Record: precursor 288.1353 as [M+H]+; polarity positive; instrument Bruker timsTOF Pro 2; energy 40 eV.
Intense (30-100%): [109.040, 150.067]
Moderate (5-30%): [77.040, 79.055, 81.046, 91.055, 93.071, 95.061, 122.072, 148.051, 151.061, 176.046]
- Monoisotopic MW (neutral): 287.1270
- Can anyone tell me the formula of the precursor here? C15H18N3O3+
- Annotate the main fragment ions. 150.067 C7H8N3O+; 148.051 C7H6N3O+; 122.072 C6H8N3+; 93.071 C7H9+; 91.055 C7H7+
- Which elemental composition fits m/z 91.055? C7H7+
- Neutral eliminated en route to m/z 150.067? C8H10O2
- From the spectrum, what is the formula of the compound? C15H17N3O3
- Degrees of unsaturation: 9
- Groups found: amide, pyridine
- Proposed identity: N-{3-methyl-[1,2]oxazolo[5,4-b]pyridin-5-yl}-2-{7-oxabicyclo[2.2.1]heptan-2-yl}acetamide
- Putative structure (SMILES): Cc1noc2ncc(NC(=O)CC3CC4CCC3O4)cc12
